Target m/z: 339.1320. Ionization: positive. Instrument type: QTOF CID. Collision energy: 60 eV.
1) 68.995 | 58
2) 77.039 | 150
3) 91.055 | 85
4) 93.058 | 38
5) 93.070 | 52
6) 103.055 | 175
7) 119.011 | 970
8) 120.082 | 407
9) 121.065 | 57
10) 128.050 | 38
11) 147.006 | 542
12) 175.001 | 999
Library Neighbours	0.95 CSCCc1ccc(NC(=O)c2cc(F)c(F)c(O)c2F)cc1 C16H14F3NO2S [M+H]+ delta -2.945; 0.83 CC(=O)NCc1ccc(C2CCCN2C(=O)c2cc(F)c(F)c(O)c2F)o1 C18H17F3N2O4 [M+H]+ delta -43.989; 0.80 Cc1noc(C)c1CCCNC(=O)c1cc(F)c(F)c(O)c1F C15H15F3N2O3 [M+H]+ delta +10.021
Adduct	[M+H]+
Formula	C17H17F3N2O2
Fragments	175.001 C7H2F3O2+, 147.006 C6H2F3O+, 119.011 C5H2F3+
Smiles	CN(C)CCc1ccc(NC(=O)c2cc(F)c(F)c(O)c2F)cc1
Name	N-{4-[2-(dimethylamino)ethyl]phenyl}-2,4,5-trifluoro-3-hydroxybenzamide
